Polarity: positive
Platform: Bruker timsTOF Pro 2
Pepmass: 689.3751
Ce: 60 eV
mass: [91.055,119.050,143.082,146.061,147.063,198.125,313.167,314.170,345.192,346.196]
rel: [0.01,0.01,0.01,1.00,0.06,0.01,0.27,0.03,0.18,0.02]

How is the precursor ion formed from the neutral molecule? [2M+H]+
Monoisotopic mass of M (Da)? 344.1848
Which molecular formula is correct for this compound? C18H24N4O3
Identify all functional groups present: methoxy, tertiary amine, nitrile, urea, benzene ring, piperidine
Best-matching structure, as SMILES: COCCN1C(=O)NC2CN(Cc3ccc(OC)c(C#N)c3)CCC21
